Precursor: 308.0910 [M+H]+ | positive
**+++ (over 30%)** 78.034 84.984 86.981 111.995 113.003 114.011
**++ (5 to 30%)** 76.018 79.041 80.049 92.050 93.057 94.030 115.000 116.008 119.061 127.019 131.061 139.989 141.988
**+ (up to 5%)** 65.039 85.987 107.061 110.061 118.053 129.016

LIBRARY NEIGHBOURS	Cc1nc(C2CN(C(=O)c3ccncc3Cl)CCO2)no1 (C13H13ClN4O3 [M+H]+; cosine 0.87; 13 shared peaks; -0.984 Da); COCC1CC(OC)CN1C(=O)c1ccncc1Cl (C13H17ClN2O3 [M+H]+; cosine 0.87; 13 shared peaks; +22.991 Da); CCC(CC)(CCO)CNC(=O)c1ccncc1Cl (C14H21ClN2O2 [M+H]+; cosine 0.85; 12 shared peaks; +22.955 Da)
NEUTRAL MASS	307.0836
FORMULA	C13H14ClN5O2
GROUPS	amide, methoxy, pyridine, pyrrolidine, aryl chloride
SMILES	n1ccc(C(=O)N2CC(OC)C(c3c[nH]nn3)C2)c(Cl)c1
INSTRUMENT	Bruker timsTOF Pro 2
COLLISION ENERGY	60 eV
CCS	172.0
